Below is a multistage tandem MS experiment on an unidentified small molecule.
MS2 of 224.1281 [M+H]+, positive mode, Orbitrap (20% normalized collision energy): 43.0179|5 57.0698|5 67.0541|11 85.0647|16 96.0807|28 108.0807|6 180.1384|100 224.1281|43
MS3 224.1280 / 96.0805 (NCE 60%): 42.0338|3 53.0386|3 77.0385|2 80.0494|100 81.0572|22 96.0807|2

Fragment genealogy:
C12H18NO3+, minus C6H8O3 gives C6H10N+
Formula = C12H17NO3
Smiles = Cc1cc(C(=O)O)c(C)n1C1CCCOC1
Name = 2,5-dimethyl-1-(oxan-3-yl)-1H-pyrrole-3-carboxylic acid
